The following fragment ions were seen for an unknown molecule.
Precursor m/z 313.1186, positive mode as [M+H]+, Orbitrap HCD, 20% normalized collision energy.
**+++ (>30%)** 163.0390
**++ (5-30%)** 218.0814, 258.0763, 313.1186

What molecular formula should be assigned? C17H16N2O4
Propose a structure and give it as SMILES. O=C(c1cccc2c1OCCO2)N1CC(Oc2ccncc2)C1
What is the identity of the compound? 4-{[1-(2,3-dihydro-1,4-benzodioxine-5-carbonyl)azetidin-3-yl]oxy}pyridine
